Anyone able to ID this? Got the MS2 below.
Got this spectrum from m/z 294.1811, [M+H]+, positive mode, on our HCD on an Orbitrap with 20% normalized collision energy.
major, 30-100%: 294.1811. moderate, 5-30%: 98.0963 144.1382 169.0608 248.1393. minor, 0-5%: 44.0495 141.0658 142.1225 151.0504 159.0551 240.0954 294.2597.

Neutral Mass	293.1739
Precursor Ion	C15H24N3O3+
Fragments	248.1393 C13H18N3O2+; 144.1382 C8H18NO+; 142.1225 C8H16NO+; 98.0963 C6H12N+
Neutral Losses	C2H6O (ethanol) to 248.1393
Formula	C15H23N3O3
Rdbe	6
Groups	amide; piperidine
Smiles	CCOCC1CCCN(C(=O)c2nc(C)c(C)[nH]c2=O)C1
